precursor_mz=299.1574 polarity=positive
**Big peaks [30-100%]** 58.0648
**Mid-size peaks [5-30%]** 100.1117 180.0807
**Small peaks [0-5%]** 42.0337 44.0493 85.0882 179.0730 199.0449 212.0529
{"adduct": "[M+H]+", "neutral_mass": "298.1504", "candidate_formulas": "C18H22N2S (-0.8 ppm), C10H26N4O2S2 (+1.4 ppm), C9H22N4O7 (+4.3 ppm), C15H23FN2OS (-4.7 ppm); 13 CHNOPSFCl formulas within 5 ppm", "formula": "C18H22N2S", "fragments": "212.0529 C13H10NS+; 180.0807 C13H10N+; 100.1117 C6H14N+; 58.0648 C3H8N+", "name": "trimeprazine", "smiles": "CC(CN(C)C)CN1c2ccccc2Sc2ccccc21", "instrument": "Orbitrap ID-X", "collision_energy": "NCE 60"}
